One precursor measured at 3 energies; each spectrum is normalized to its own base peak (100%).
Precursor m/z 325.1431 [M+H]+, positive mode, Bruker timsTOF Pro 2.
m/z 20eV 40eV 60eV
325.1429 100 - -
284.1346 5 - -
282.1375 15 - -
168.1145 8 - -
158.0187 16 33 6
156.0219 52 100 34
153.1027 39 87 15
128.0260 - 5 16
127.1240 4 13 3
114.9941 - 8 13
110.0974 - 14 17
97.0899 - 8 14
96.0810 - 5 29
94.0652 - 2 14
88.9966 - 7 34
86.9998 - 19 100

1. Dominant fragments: 156.0219 C7H7ClNO+, 153.1027 C8H13N2O+, 128.0260 C6H7ClN+, 127.1240 C7H15N2+, 110.0974 C7H12N+, 97.0899 C6H11N+, 96.0810 C6H10N+, 94.0652 C6H8N+
2. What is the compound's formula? C15H21ClN4O2
3. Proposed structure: COc1ncc(CNC(=O)N2CC3CCN(C)C3C2)cc1Cl
